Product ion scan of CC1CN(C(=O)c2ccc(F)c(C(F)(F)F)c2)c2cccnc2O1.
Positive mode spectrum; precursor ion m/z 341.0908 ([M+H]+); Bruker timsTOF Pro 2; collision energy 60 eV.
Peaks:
mz[191.0137]=0.251
mz[163.0170]=1.000
mz[143.0107]=0.027
mz[113.0201]=0.027
